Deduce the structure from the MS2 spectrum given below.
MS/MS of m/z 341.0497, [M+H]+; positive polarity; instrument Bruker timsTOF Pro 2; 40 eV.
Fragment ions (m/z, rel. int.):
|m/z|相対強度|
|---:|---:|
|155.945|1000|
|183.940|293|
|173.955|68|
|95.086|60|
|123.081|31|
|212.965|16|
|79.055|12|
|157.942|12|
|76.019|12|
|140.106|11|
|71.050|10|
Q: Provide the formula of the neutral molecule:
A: C14H17BrN2O3
Q: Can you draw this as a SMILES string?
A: O=C(c1ccc(Br)cn1)N1CCCCC1CCC(=O)O
Q: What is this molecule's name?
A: 3-[1-(5-bromopyridine-2-carbonyl)piperidin-2-yl]propanoic acid
